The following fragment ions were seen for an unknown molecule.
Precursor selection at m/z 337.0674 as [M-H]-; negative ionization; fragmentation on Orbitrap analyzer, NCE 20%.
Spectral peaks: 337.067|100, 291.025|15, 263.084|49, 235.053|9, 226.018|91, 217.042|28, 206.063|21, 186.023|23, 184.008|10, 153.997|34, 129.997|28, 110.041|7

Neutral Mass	338.0737
Precursor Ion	C15H14FN2O4S-
Fragments	263.084 C13H12FN2O3-; 226.018 C9H8NO4S-; 153.997 C6H4NO2S-
Formula	C15H15FN2O4S
Smiles	CCOC(=O)C=C1SCC(=O)N1CC(=O)Nc1cccc(F)c1
